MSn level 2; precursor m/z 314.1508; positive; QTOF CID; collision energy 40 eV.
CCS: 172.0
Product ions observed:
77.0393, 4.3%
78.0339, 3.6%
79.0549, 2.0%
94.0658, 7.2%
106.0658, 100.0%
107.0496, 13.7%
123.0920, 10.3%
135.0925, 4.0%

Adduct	[M+H]+
Formula	C17H19N3O3
Name	2-phenoxy-N-({[2-(pyridin-2-yl)ethyl]carbamoyl}methyl)acetamide
Smiles	C(Oc1ccccc1)C(=O)NCC(=O)NCCc1ccccn1
